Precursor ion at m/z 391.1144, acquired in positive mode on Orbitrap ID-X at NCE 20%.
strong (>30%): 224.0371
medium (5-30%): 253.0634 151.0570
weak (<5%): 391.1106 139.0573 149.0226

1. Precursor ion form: [M+H]+
2. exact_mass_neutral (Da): 390.1072
3. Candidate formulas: C11H24ClN4O7P (0.0 ppm), C19H22N2O3S2 (-0.2 ppm), C12H16F6N6S (+2.5 ppm), C12H20ClN8O3P (-3.4 ppm), C10H23ClN6O6S (-4.4 ppm); 85 CHNOPSFCl formulas within 5 ppm
4. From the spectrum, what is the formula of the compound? C19H22N2O3S2
5. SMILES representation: O=C1CCCN1c1ccc(S(=O)(=O)NCc2csc3c2CCCC3)cc1
